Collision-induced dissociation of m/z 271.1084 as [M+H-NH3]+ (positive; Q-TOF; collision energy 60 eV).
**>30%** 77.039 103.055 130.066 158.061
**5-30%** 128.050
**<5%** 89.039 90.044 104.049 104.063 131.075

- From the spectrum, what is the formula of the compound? C15H17N3O3
- Predicted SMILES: Cn1cc(C(=O)N2CCOCC2C(N)=O)c2ccccc21
